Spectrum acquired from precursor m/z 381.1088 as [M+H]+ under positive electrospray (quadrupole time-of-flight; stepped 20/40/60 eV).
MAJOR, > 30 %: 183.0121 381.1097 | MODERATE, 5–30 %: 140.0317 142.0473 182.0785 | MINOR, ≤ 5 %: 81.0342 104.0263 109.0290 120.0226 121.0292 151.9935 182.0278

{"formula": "C18H18F2N2O3S", "smiles": "CS(=O)(=O)c1ccccc1C(=O)NC1CCN(c2c(F)cccc2F)C1"}
